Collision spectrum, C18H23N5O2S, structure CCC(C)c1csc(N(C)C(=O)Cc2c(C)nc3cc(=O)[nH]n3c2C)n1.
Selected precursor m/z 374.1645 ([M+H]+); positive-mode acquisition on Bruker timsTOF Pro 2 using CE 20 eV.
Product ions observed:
171.0956: 999 = C8H15N2S+
204.0773: 901 = C10H10N3O2+
374.1657: 300 = C18H24N5O2S+
Ion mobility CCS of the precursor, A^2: 194.8
